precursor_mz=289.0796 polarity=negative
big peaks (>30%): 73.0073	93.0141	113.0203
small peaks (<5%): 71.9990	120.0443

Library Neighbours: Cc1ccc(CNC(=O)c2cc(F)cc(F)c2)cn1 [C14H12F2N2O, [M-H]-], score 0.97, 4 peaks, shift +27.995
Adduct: [M-H]-
Formula: C15H12F2N2O2
Precursor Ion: C15H11F2N2O2-
Smiles: O=C(Nc1cnc2c(c1)COCC2)c1ccc(F)c(F)c1
Instrument: Bruker timsTOF Pro 2
Collision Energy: 60 eV
Ccs: 174.8
